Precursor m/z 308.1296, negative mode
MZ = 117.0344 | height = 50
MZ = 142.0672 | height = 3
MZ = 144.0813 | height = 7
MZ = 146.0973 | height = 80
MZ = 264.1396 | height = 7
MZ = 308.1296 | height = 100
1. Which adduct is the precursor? [M-H]-
2. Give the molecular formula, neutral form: C19H19NO3
3. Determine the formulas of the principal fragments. 264.1396 C18H18NO-; 146.0973 C10H12N-; 117.0344 C8H5O-
4. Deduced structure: Cc1ccc2c(c1)N(C(=O)Cc1ccc(C(=O)O)cc1)CCC2
5. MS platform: Bruker timsTOF Pro 2
6. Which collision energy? stepped 20/40/60 eV
7. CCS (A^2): 182.8
